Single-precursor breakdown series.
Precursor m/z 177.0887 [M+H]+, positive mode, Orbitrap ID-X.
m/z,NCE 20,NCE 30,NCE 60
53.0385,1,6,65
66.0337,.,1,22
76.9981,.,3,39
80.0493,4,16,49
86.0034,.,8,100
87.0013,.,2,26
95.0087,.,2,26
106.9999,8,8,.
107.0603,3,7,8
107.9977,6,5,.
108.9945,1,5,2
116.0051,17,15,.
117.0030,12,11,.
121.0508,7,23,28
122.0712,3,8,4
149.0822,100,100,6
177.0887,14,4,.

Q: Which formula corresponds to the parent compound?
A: C7H8N6
Q: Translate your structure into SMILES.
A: C1Cc2[nH]nc(-c3nn[nH]n3)c2C1
